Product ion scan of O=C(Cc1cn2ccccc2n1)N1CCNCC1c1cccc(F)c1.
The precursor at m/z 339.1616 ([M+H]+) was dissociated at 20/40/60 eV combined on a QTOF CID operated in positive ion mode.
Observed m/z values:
78.034 (7), 105.045 (23, C6H5N2+), 109.045 (3, C7H6F+), 131.061 (100, C8H7N2+), 138.072 (5, C8H9FN+), 158.071 (7, C9H8N3+), 159.056 (92, C9H7N2O+), 164.087 (5, C10H11FN+), 181.114 (4, C10H14FN2+), 202.097 (8, C11H12N3O+), 321.151 (7, C19H18FN4+), 339.162 (95, C19H20FN4O+)
